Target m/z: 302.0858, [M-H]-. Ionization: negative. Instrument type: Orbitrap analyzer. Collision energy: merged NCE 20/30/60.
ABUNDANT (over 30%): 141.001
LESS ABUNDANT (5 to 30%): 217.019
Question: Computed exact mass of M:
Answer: 303.0929
Question: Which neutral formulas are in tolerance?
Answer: C14H11F2N5O (-0.3 ppm), C16H17NO3S (+0.5 ppm), C8H21N3O5S2 (+2.7 ppm), C11H24Cl2NO2P (+3.0 ppm), C11H12F3N5O2 (-4.1 ppm); 23 CHNOPSFCl formulas within 5 ppm
Question: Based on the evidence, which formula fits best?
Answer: C16H17NO3S
Question: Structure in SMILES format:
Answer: O=C(Nc1ccc(OCC2CCCO2)cc1)c1cccs1
Question: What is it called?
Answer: N-[4-(tetrahydro-2-furanylmethoxy)phenyl]-2-thiophenecarboxamide
